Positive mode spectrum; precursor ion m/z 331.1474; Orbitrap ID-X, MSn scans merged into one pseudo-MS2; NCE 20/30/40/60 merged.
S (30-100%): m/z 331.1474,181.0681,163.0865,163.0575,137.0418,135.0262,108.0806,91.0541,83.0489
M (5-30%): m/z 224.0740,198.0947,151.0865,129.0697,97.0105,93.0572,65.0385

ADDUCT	[M+H]+
NEUTRAL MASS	330.1402
PRECURSOR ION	C18H23N2O2S+
FORMULA	C18H22N2O2S
SMILES	Cc1ccccc1NC(=O)NCC1(c2cccs2)CCOCC1
